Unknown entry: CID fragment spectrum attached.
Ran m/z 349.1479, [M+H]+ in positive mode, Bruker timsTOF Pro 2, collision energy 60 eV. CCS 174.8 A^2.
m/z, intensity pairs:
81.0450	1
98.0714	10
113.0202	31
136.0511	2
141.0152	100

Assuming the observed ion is [M+H]+, M is 349.1479 - 1.0073 = 348.1406 Da.
Got 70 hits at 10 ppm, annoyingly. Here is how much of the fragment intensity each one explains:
C12H16N10O3 -0.2 ppm, 100%
C14H19F3N4O3 -0.9 ppm, 100%
C12H24N6O2S2 +1.2 ppm, 100%
C17H18F2N4O2 +2.4 ppm, 100%
C11H20N6O7 +3.7 ppm, 100%
Peak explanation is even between C17H18F2N4O2 and C12H16N10O3. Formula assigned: C17H18F2N4O2 (+2.4 ppm, RDBE 10).
Annotated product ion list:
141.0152 C7H3F2O+, loss of C10H16N4O
113.0202 C6H3F2+, loss of C11H16N4O2
98.0714 C4H8N3+, loss of C13H11F2NO2
Bond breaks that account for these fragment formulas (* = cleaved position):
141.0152 *C(=O)c1ccc(F)cc1F
113.0202 *c1ccc(F)cc1F
98.0714 *Nc1ccn(C)n1
This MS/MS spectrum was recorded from C1CC(C(=O)Nc2ccn(C)n2)CCN1C(=O)c1ccc(F)cc1F, which has the formula C17H18F2N4O2.
